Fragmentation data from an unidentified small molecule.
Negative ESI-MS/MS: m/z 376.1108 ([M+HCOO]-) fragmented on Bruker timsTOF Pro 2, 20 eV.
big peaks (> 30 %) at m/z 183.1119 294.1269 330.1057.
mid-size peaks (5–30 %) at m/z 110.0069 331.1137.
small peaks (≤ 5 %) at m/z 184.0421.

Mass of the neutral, [M+HCOO]- basis: 376.1108 - 44.9982 = 331.1126 Da
We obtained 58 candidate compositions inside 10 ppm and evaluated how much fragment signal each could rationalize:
C12H16ClF2N7 +0.7 ppm, 100%
C14H22ClN3O2S +1.4 ppm, 100%
C17H15F2N3O2 -1.9 ppm, 100%
C12H15F6N3O +2.0 ppm, 100%
C20H17N3S -5.2 ppm, 100%
C14H22ClN3O2S or C20H17N3S? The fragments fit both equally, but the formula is C14H22ClN3O2S (+1.4 ppm, RDBE 5).
Product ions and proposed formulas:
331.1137 C14H22ClN3O2S-, loss of CHO2
330.1057 C14H21ClN3O2S-, loss of formic acid from the adduct (CH2O2)
294.1269 C14H20N3O2S-, loss of CH3ClO2
183.1119 C9H15N2O2-, loss of C6H8ClNO2S
110.0069 C5H4NS-, loss of C10H19ClN2O4
Parts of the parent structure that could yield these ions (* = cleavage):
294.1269 *c1ccc(CNC(=O)NCC(O)CN2CCCCC2)s1
183.1119 *C(=O)NCC(O)CN1CCCCC1
110.0069 *NCc1ccc(*)s1
The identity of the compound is O=C(NCc1ccc(Cl)s1)NCC(O)CN1CCCCC1, formula C14H22ClN3O2S.
